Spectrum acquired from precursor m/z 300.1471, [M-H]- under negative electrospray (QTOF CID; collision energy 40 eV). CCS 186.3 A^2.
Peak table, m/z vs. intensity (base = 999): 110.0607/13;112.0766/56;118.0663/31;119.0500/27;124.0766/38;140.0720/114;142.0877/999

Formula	C15H19N5O2
Smiles	O=C(CC1CCCOC1)NCc1ccc(-c2nnn[nH]2)cc1
Name	2-(oxan-3-yl)-N-{[4-(1H-1,2,3,4-tetrazol-5-yl)phenyl]methyl}acetamide
